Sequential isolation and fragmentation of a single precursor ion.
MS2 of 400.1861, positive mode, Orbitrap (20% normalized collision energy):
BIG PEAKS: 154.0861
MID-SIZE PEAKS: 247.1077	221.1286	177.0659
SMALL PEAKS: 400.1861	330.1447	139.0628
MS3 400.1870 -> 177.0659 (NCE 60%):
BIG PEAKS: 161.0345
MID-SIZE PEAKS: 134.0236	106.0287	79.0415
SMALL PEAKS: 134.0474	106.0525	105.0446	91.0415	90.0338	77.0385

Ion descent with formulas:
C21H26N3O5+ -(C12H17NO3)-> C9H9N2O2+
Adduct: [M+H]+. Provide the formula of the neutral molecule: C21H25N3O5. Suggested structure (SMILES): COc1cccc(NC(=O)Nc2ccc3c(c2)N(C)C(=O)C(C)(C)CO3)c1OC.
